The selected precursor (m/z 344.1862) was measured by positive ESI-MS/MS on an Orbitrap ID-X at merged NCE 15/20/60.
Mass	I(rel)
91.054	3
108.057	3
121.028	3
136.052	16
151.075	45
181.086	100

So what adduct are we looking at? [M+H]+. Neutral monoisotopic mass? 343.1784. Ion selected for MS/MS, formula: C20H26NO4+. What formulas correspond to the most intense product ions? 181.086 C10H13O3+, 151.075 C9H11O2+, 136.052 C8H8O2+. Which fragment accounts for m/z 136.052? C8H8O2+. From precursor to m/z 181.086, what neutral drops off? C10H13NO. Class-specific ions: 91.054 = benzyl/tropylium. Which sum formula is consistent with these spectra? C20H25NO4. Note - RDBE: 9. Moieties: methoxy, secondary amine, benzene ring. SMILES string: COc1cc(OC)c(OC)cc1CNCC1OCCc2ccccc21.
